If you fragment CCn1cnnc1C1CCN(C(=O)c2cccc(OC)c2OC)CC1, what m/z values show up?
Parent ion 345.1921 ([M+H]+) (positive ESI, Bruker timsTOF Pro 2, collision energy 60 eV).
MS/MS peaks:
  77.039:34% = C6H5+
  92.026:7% = C4H2N3+
  94.041:6% = C4H4N3+
  120.021:6%
  121.029:45% = C7H5O2+
  122.037:100%
  150.032:16%
  165.055:33% = C9H9O3+
CCS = 178.8
